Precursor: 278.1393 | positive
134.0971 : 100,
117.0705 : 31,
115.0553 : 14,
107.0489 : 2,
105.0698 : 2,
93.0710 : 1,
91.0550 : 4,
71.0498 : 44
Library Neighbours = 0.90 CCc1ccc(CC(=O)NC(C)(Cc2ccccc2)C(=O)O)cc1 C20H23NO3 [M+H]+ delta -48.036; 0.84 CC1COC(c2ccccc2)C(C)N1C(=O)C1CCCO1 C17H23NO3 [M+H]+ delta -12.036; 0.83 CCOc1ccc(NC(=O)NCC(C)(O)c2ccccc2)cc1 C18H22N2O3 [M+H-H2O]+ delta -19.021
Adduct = [M+H]+
Candidate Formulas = C15H19NO4 (+2.2 ppm), C13H21F2NOS (+3.0 ppm), C6H18F3N7S (+8.6 ppm), C15H20ClN3 (-9.2 ppm); 16 CHNOPSFCl formulas within 10 ppm
Formula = C15H19NO4
Fragments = 134.0971 C9H12N+; 117.0705 C9H9+; 115.0553 C9H7+; 91.0550 C7H7+; 71.0498 C4H7O+
Smiles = CC(CNC(=O)C1CCCO1)(C(=O)O)c1ccccc1
Instrument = Bruker timsTOF Pro 2
Collision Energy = 40 eV
Ccs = 159.7
